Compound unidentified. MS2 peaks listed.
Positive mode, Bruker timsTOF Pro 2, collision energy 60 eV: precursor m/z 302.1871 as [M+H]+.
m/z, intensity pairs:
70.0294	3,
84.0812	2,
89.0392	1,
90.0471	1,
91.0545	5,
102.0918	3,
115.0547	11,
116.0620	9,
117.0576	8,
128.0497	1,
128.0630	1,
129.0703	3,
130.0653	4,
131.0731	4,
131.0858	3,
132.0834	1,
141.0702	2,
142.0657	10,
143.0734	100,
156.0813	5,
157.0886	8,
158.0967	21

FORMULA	C17H23N3O2
SMILES	Cc1cccc2[nH]cc(CCNC(=O)N3CCOC(C)C3)c12
NAME	2-methyl-N-[2-(4-methyl-1H-indol-3-yl)ethyl]morpholine-4-carboxamide
